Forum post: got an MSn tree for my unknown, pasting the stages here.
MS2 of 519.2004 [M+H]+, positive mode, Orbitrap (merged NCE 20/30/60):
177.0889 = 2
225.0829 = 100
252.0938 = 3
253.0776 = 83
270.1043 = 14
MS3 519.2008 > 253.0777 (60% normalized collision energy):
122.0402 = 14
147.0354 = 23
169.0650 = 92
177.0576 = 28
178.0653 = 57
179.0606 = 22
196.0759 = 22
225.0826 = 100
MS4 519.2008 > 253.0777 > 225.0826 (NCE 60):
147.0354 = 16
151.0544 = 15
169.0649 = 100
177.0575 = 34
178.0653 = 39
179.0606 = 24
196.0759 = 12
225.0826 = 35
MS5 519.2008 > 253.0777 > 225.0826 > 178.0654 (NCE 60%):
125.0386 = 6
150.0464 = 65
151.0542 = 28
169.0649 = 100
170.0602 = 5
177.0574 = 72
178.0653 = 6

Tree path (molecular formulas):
C26H27F4N4O3+ -(C11H17F3N2O2)-> C15H10FN2O+ -(CO)-> C14H10FN2+ -(CH2FN)-> C13H8N+
formula	C26H26F4N4O3
smiles	NC(=O)C(CC1CC1)C(CCC(F)(F)F)C(=O)NC1N=C(c2ccccc2)c2cccc(F)c2NC1=O
